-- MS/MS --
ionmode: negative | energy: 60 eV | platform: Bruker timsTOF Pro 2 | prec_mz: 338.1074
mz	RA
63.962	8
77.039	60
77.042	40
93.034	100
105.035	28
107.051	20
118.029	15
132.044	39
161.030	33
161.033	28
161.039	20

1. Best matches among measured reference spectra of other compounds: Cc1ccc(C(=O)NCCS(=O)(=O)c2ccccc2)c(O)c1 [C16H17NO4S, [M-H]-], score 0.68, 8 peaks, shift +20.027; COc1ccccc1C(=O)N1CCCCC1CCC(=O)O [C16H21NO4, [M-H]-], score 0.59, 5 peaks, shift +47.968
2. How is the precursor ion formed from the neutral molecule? [M-H]-
3. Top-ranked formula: C16H21NO5S
4. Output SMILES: COc1ccccc1S(=O)(=O)N1C(C(=O)O)CC2CCCCC21
